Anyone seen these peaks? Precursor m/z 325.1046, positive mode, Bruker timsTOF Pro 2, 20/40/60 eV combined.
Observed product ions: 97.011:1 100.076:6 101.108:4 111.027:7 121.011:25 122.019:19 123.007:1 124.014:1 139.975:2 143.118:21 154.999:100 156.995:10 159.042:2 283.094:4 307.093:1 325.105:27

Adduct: [M+H]+
Formula: C15H20N2O2S2
Groups: amide, thioether, thiophene
Smiles: CC(=O)N1CCCN(C(=O)C2SCCc3sccc32)CC1
